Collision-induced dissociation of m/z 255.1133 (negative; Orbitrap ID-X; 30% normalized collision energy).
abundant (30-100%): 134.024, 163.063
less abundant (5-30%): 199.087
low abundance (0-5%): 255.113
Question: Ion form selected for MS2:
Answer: [M-H]-
Question: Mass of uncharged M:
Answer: 256.1212
Question: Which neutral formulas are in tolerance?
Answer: C15H16N2O2 (-2.3 ppm), C10H16F4N2O (+2.7 ppm), C8H13FN8O (+3.7 ppm); 8 CHNOPSFCl formulas within 5 ppm
Question: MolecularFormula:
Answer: C15H16N2O2
Question: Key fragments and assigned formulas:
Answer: 199.087 C12H11N2O-, 163.063 C9H9NO2-, 134.024 C7H4NO2-
Question: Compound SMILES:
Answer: CCC(=O)Nc1cccc(OCc2cccnc2)c1
